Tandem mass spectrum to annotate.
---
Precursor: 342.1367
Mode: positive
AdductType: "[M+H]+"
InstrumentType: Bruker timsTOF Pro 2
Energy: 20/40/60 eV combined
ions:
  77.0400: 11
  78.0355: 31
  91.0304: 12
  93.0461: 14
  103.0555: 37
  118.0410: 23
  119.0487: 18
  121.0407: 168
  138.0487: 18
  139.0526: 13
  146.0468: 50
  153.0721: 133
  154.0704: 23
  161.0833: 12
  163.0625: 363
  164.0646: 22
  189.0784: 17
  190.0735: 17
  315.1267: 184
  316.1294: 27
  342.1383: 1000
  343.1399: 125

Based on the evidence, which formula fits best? C17H16FN5O2. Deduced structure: COc1cccc(F)c1C(C)NC(=O)c1ccnc(-n2cncn2)c1. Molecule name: N-[1-(2-fluoro-6-methoxyphenyl)ethyl]-2-(1H-1,2,4-triazol-1-yl)pyridine-4-carboxamide.
